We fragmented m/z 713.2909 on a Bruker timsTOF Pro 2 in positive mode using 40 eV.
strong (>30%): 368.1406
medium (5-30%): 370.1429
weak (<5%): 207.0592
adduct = [2M+Na]+
formula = C18H23N3O2S
